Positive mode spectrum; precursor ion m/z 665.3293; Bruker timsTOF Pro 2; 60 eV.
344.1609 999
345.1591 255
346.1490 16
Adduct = [2M+Na]+
Formula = C16H23N3O4
